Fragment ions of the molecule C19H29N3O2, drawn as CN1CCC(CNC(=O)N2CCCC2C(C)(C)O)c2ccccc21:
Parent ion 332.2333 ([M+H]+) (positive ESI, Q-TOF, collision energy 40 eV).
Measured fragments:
84.081=6 (C5H10N+)
95.086=12 (C7H11+)
96.083=3 (C6H10N+)
97.089=4 (C6H11N+)
110.096=7 (C7H12N+)
112.112=92 (C7H14N+)
118.066=12 (C8H8N+)
120.081=10 (C8H10N+)
130.066=4 (C9H8N+)
130.123=14 (C7H16NO+)
131.073=5 (C9H9N+)
132.081=23 (C9H10N+)
138.092=31 (C8H12NO+)
144.081=10 (C10H10N+)
145.088=11 (C10H11N+)
156.101=3 (C8H14NO2+)
158.097=10 (C11H12N+)
160.113=100 (C11H14N+)
186.092=5 (C12H12NO+)
203.119=93 (C12H15N2O+)
